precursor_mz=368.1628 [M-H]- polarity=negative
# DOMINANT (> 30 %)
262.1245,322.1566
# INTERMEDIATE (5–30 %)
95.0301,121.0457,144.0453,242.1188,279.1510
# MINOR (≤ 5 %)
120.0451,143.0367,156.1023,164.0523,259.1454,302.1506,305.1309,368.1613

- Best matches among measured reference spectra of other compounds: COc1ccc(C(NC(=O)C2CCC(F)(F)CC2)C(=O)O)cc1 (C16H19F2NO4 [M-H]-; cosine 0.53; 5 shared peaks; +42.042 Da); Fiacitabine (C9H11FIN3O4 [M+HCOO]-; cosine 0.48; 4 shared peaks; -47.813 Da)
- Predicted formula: C20H23N3O4
- For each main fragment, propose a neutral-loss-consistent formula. 322.1566 C19H20N3O2-, 279.1510 C18H19N2O-, 242.1188 C15H16NO2-
- Neutral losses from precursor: CH2O2 (formic acid (or H2O + CO)) to 322.1566
- Ring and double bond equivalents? 11
- Which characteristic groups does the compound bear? carboxylic acid, amide, benzene ring, pyrazole
- Report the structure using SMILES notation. Cc1c(C(=O)O)cnn1-c1ccc(C(=O)NC2CCCC3OCCC23)cc1
- MS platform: Bruker timsTOF Pro 2
- Collision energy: stepped 20/40/60 eV
- Collision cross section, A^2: 185.5
